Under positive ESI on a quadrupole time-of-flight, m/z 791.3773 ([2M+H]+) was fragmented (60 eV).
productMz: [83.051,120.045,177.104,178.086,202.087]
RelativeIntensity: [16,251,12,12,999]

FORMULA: C22H25N3O4
GROUPS: amide, benzene ring, piperidine, furan
SMILES: CC1CC1C(=O)Nc1ccc(C(=O)NC2CCN(C(=O)c3ccco3)CC2)cc1
